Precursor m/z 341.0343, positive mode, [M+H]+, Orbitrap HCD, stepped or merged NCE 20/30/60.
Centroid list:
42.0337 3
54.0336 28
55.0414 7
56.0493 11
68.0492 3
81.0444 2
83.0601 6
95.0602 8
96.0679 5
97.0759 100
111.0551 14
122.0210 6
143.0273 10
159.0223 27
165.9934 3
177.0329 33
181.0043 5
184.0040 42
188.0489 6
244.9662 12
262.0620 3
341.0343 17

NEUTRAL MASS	340.0276
PRECURSOR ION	C10H12F3N4O2S2+
FRAGMENTS	244.9662 C5H4F3N2O2S2+, 159.0223 C5H7N2O2S+, 143.0273 C5H7N2OS+, 97.0759 C5H9N2+, 95.0602 C5H7N2+
FORMULA	C10H11F3N4O2S2
RDBE	6
GROUPS	sulfonamide, pyrazole, thiazole, trifluoromethyl
SMILES	Cc1cnn(C)c1S(=O)(=O)NCc1nc(C(F)(F)F)cs1
